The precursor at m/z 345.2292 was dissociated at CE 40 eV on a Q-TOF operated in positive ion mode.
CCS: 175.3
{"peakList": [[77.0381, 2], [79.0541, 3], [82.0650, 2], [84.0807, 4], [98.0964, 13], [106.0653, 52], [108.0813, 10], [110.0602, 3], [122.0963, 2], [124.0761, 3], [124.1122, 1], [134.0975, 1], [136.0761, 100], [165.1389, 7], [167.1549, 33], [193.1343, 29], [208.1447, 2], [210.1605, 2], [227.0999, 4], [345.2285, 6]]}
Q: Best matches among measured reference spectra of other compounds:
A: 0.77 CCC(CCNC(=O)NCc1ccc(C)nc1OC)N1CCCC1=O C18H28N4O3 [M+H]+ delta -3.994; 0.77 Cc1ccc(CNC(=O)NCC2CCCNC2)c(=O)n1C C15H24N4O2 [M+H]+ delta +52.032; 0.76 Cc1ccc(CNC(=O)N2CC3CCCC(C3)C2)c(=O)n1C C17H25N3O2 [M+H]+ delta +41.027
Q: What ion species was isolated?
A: [M+H]+
Q: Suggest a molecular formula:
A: C19H28N4O2
Q: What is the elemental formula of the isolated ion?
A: C19H29N4O2+
Q: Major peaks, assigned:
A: 193.1343 C11H17N2O+; 167.1549 C10H19N2+; 136.0761 C8H10NO+; 106.0653 C7H8N+; 98.0964 C6H12N+
Q: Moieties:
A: methoxy, tertiary amine, urea, pyridine, piperidine, pyrrolidine
Q: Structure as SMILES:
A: COc1nc(C)ccc1CNC(=O)N1CC2CN3CCCCC3C2C1
